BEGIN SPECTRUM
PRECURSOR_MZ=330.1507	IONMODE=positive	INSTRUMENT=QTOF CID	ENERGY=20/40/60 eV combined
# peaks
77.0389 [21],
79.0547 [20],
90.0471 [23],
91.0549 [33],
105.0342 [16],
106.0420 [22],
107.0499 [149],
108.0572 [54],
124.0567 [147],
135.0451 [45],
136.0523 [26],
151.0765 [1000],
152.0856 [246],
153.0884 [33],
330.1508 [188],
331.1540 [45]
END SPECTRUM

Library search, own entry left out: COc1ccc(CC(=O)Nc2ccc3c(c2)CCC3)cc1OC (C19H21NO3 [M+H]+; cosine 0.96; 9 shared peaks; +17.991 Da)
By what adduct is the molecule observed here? [M+H]+
Monoisotopic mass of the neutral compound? 329.1427
Formulas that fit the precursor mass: C19H20FNO3 (+2.1 ppm), C14H29ClFNS2 (+6.2 ppm), C14H23N3O4S (+7.6 ppm), C17H20ClN5 (+8.2 ppm), C9H24N5O6P (-9.1 ppm); 44 CHNOPSFCl formulas within 10 ppm
Determine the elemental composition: C19H20FNO3
Which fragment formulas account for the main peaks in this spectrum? 152.0856 C9H11FN+, 124.0567 C7H7FN+, 108.0572 C7H8O+
Indicative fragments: 77.0389 = phenyl
Give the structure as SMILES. C(C(=O)N1CCCc2ccc(F)cc21)c1ccc(OC)c(OC)c1
